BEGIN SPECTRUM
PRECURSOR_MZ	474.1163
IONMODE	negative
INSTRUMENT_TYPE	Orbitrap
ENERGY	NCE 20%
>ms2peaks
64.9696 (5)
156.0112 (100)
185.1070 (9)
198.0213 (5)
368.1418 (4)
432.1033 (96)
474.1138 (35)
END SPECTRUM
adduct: [M-H]-
neutral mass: 475.1236
formula: C22H25N3O5S2
smiles: CC(=O)Nc1ccc(S(=O)(=O)C2CS(=O)(=O)CC2NCCc2c[nH]c3ccccc23)cc1
